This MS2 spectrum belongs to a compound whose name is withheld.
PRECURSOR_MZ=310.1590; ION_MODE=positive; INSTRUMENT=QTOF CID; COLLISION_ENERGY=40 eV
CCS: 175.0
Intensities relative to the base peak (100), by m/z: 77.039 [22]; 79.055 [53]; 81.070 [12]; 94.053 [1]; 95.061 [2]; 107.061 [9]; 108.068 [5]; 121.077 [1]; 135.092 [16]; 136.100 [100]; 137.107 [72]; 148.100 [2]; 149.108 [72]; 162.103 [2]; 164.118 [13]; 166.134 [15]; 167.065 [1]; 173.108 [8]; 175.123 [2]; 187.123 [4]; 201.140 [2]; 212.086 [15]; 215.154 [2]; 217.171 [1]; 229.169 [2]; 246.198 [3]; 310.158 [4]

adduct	[M+H]+
neutral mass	309.1511
precursor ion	C15H24N3O2S+
formula	C15H23N3O2S
smiles	O=S(=O)(CC1CC12CC2)NCCc1cn2c(n1)CCCC2
